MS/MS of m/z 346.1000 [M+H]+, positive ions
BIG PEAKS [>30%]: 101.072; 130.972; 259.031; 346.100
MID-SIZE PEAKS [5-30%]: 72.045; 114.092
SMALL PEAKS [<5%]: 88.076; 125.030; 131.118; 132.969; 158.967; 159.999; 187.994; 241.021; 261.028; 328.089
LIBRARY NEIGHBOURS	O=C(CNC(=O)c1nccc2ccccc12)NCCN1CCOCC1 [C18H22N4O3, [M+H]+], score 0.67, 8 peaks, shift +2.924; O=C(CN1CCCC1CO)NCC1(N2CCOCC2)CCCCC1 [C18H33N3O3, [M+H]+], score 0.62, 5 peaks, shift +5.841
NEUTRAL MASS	345.0914
FORMULA	C14H20ClN3O3S
PRECURSOR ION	C14H21ClN3O3S+
NEUTRAL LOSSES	C4H9NO (morpholine) to 259.031
SMILES	O=C(CNC(=O)Cc1ccc(Cl)s1)NCCN1CCOCC1
INSTRUMENT	Bruker timsTOF Pro 2
COLLISION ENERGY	20/40/60 eV combined
